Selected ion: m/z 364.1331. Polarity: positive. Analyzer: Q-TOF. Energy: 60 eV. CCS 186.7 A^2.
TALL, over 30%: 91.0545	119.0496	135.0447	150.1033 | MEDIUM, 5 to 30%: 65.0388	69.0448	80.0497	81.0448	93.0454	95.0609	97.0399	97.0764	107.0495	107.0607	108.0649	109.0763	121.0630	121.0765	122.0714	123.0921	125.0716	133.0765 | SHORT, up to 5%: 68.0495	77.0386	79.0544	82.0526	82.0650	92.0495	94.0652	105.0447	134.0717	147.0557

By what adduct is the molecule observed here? [M+H]+
Fragment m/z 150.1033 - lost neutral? C9H10O4S
Diagnostic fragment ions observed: 91.0545 = benzyl/tropylium
Determine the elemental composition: C17H21N3O4S
Structural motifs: sulfonamide; benzene ring; morpholine; pyrazole
What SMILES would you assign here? CCn1cc(C2CN(S(=O)(=O)c3ccc4c(c3)CCO4)CCO2)cn1
